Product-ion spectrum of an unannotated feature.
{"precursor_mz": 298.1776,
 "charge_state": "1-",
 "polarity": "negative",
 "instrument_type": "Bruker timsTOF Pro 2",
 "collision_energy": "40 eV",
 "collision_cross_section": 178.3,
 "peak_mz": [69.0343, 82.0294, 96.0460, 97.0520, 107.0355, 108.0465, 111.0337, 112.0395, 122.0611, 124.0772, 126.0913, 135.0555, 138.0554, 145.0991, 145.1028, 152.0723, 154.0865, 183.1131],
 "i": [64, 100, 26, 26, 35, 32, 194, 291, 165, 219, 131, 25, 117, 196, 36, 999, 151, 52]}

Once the [M-H]- adduct is accounted for, M = 298.1776 + 1.0073 = 299.1849 Da.
My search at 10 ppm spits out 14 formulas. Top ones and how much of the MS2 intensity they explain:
C14H25N3O4 +1.2 ppm, 99%
C15H21N7 -3.2 ppm, 37%
C9H26ClN7O2 +4.1 ppm, 35%
C12H22FN7O -7.1 ppm, 93%
C14H26ClN5 -9.3 ppm, 84%
Annotation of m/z 111.0337 as C5H5NO2- requires C14H25N3O4; C12H22FN7O cannot supply it.
Going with C14H25N3O4 here - most fragments fit it, +1.2 ppm off, RDBE 4.
Explained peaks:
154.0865 C8H12NO2-, loss of C6H12N2O2
152.0723 C8H10NO2-, loss of C6H14N2O2
145.0991 C6H13N2O2-, loss of C8H11NO2
124.0772 C7H10NO-, loss of C7H14N2O3
122.0611 C7H8NO-, loss of C7H16N2O3
112.0395 C5H6NO2-, loss of C9H18N2O2
111.0337 C5H5NO2-, loss of C9H19N2O2
Fragment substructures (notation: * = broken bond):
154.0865 *C(=O)C1CC(=O)N(C(C)C)C1
152.0723 *C(=O)C1CC(=O)N(C(C)C)C1
145.0991 *N(CCN(C)C)CC(=O)O
124.0772 *C1CC(=O)N(C(C)C)C1
The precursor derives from 2-{N-[2-(dimethylamino)ethyl]-1-[5-oxo-1-(propan-2-yl)pyrrolidin-3-yl]formamido}acetic acid (C14H25N3O4), SMILES C(C(=O)O)N(CCN(C)C)C(=O)C1CC(=O)N(C(C)C)C1.
